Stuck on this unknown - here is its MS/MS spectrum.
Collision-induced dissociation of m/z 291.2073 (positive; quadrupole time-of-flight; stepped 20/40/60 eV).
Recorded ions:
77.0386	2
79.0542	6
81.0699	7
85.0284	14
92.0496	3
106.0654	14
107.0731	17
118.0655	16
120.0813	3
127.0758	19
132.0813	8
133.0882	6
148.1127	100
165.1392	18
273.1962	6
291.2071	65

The [M+H]+ assignment implies a neutral mass of 291.2073 - 1.0073 = 290.2000 Da.
Mass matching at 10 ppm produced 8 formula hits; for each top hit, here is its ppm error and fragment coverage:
C10H26N8S -0.3 ppm, 28%
C14H27FN2O3 -1.9 ppm, 17%
C17H26N2O2 +2.1 ppm, 97%
C15H31O3P -3.6 ppm, 17%
C10H23FN8O +7.4 ppm, 25%
Annotation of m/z 85.0284 as C4H5O2+ requires C17H26N2O2; C10H26N8S cannot supply it.
Highest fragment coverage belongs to C17H26N2O2, which deviates by +2.1 ppm and has RDBE 6.
Proposed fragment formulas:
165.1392 C10H17N2+, loss of C7H10O2
148.1127 C10H14N+, loss of C7H13NO2
132.0813 C9H10N+, loss of C8H17NO2
127.0758 C7H11O2+, loss of C10H16N2
107.0731 C7H9N+, loss of C10H18NO2
106.0654 C7H8N+, loss of C10H19NO2
85.0284 C4H5O2+, loss of C13H22N2
Cleavage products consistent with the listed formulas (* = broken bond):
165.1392 *NC(c1ncccc1C)C(C)C
148.1127 *C(c1ncccc1C)C(C)C
127.0758 *C(=O)CCC1CCCO1
107.0731 *C(*)c1ncccc1C
Our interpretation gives N-[2-methyl-1-(3-methylpyridin-2-yl)propyl]-3-(oxolan-2-yl)propanamide (C17H26N2O2): Cc1cccnc1C(NC(=O)CCC1CCCO1)C(C)C
Isomeric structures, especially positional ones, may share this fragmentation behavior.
